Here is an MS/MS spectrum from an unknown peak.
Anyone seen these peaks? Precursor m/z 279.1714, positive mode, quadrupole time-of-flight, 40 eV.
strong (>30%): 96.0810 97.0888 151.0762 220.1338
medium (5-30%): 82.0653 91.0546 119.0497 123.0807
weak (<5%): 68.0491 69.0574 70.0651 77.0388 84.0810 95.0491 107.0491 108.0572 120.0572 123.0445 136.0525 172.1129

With [M+H]+ as the ion type, we get M = 279.1714 - 1.0073 = 278.1641.
Exam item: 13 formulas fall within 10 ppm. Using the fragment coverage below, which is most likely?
C8H22N8OS +1.4 ppm, 93%
C15H22N2O3 +3.9 ppm, 99%
C10H23ClN6O +7.0 ppm, 91%
C8H19FN8O2 +9.4 ppm, 94%
Fragments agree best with C15H22N2O3, which has 6 rings plus double bonds and a +3.9 ppm error.
Can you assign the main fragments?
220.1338 C13H18NO2+, loss of C2H5NO
151.0762 C9H11O2+, loss of C6H12N2O
123.0807 C8H11O+, loss of C7H12N2O2
119.0497 C8H7O+, loss of C7H16N2O2
97.0888 C6H11N+, loss of C9H12NO3
96.0810 C6H10N+, loss of C9H13NO3
91.0546 C7H7+, loss of C8H16N2O3
84.0810 C5H10N+, loss of C10H13NO3
82.0653 C5H8N+, loss of C10H15NO3
Taken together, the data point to 2-{1-[2-(4-methoxyphenoxy)ethyl]pyrrolidin-2-yl}acetamide (C15H22N2O3; COc1ccc(OCCN2CCCC2CC(N)=O)cc1).
